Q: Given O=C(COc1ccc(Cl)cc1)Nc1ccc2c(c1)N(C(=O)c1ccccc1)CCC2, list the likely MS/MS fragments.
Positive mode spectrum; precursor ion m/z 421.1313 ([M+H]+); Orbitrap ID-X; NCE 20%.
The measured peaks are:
strong (>30%): 421.131
medium (5-30%): 105.033 265.133
weak (<5%): 293.129 315.053 361.095
